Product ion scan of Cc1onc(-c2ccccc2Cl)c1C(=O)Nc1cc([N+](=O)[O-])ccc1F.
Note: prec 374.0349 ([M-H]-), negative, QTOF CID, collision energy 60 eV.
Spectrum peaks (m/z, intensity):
>30%: 163.0146, 133.0167. 5-30%: 171.0182, 117.0217, 165.0462, 201.0183, 143.0243, 201.0231, 158.0226. <5%: 171.0230, 65.0149, 171.0256, 217.0587, 271.0516, 142.0292, 118.0310, 158.0364, 189.0514, 65.0172.
Ion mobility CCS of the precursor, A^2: 181.4
